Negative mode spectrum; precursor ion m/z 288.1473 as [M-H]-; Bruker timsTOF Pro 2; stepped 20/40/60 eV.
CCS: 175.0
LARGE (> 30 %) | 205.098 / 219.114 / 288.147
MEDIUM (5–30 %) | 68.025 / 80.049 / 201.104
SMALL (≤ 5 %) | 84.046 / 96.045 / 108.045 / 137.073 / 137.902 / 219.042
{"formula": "C14H19N5O2", "smiles": "Cc1cc[nH]c1C(=O)N1CCCC(O)(Cn2ccnn2)C1"}
